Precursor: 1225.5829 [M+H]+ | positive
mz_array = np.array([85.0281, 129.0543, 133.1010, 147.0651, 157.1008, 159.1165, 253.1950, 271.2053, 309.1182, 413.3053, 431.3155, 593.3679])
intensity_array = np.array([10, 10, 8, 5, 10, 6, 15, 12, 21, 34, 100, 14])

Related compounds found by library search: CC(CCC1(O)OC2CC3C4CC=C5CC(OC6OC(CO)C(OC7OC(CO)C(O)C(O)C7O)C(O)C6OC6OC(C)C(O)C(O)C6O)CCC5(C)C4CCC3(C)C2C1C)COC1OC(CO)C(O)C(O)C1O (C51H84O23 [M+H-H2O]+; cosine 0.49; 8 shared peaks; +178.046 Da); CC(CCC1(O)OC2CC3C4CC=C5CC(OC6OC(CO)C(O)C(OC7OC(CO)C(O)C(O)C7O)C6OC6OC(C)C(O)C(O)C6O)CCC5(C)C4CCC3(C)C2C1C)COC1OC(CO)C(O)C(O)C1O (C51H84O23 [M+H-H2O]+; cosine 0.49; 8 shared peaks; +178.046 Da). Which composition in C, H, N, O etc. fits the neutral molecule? C57H92O28. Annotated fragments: 593.3679 C33H53O9+, 309.1182 C12H21O9+, 147.0651 C6H11O4+, 129.0543 C6H9O3+, 85.0281 C4H5O2+. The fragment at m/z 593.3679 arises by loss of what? C24H40O19. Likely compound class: Lipids and lipid-like molecules > Steroids and steroid derivatives > Steroidal glycosides. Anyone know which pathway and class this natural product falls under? Terpenoids > Steroids > Furostane steroids. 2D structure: CC1OC(OC2C(CO)OC(OC3CCC4(C)C(=CCC5C4CCC4(C)C5CC5OC6(CCC(C)(COC7OC(CO)C(O)C(O)C7O)O6)C(C)C54)C3)C(OC3OC(CO)C(O)C(OC4OC(CO)C(O)C(O)C4O)C3O)C2O)C(O)C(O)C1O. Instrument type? Orbitrap ID-X. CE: merged NCE 15/20/60.
